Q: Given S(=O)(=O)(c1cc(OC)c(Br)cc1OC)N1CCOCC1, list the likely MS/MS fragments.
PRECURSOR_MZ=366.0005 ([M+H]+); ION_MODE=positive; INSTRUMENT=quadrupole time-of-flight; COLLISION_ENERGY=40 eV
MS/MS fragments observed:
- STRONG [above 30% of base peak]: 78.046; 108.057
- MEDIUM [5-30%]: 86.060; 124.052; 136.052; 154.949; 184.960; 188.973; 202.970; 214.966
